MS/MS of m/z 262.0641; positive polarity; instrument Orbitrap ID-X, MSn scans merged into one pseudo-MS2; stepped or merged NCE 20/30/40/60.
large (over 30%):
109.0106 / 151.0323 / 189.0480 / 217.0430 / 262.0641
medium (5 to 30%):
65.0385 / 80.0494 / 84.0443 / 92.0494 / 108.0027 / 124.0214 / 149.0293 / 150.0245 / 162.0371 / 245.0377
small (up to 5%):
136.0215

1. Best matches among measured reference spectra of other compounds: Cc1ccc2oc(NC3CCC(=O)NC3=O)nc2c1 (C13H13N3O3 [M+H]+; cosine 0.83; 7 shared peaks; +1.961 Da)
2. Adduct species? [M+H]+
3. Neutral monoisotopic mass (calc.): 261.0572
4. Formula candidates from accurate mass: C12H11N3O2S (-1.4 ppm), C7H11F4N3OS (+3.6 ppm), C7H14F2NO5P (-3.6 ppm); 17 CHNOPSFCl formulas within 5 ppm
5. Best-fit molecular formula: C12H11N3O2S
6. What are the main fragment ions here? 245.0377 C12H9N2O2S+, 217.0430 C11H9N2OS+, 189.0480 C10H9N2S+, 162.0371 C9H8NS+, 151.0323 C7H7N2S+, 150.0245 C7H6N2S+, 136.0215 C7H6NS+, 84.0443 C4H6NO+
7. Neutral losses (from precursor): H3N (ammonia) to 245.0377, CH3NO (formamide (or NH3 + CO)) to 217.0430
8. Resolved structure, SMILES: O=C1CCC(Nc2nc3ccccc3s2)C(=O)N1
